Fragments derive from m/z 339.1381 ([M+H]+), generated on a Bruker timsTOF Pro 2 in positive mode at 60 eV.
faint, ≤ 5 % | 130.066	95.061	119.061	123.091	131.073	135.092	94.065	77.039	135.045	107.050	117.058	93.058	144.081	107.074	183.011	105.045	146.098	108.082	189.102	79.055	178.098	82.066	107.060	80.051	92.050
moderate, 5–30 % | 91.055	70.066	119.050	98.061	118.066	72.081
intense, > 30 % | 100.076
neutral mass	338.1300
precursor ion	C16H23N2O4S+
diagnostic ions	100.076 = methylene-morpholinium; 91.055 = benzyl/tropylium; 77.039 = phenyl
formula	C16H22N2O4S
rdbe	7
groups	tertiary amine, sulfonamide, benzene ring, morpholine
smiles	O=S(=O)(c1cccc2c1OCC2)N1CC(CN2CCOCC2)C1
